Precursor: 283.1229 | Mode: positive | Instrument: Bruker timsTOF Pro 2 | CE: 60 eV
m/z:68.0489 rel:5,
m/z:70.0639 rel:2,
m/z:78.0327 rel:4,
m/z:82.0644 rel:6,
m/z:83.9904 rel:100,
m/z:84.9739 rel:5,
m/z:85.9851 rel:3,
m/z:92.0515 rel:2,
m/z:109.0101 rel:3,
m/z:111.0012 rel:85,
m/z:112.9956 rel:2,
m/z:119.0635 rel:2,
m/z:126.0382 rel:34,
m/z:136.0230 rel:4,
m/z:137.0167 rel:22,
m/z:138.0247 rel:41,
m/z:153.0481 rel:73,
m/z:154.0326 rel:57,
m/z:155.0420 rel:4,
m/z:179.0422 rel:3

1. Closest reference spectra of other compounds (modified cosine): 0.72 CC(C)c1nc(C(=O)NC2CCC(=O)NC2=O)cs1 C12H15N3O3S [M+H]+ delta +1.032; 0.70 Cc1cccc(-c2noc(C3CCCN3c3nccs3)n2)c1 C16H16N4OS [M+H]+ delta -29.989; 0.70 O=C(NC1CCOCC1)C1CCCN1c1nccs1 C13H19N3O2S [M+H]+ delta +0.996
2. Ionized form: [M+H]+
3. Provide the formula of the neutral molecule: C12H18N4O2S
4. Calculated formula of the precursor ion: C12H19N4O2S+
5. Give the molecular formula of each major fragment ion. 153.0481 C7H9N2S+, 111.0012 C4H3N2S+, 83.9904 C3H2NS+
6. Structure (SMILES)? CC(C)c1nc(C(=O)NC2CCN(C(N)=O)C2)cs1
